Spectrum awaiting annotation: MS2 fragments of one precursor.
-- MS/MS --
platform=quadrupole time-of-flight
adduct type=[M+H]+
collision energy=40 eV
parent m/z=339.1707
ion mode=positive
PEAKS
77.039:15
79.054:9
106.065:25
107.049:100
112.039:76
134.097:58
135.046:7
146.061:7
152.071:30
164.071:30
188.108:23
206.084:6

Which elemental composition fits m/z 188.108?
C12H14NO+
Any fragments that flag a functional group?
77.039 = phenyl
What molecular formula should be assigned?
C20H22N2O3
From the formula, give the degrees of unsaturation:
11
Structural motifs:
amide, benzene ring
Deduced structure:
O=C(COc1ccccc1)NCCC(=O)N1CCCc2ccccc21
Identified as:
N-[3-oxo-3-(1,2,3,4-tetrahydroquinolin-1-yl)propyl]-2-phenoxyacetamide
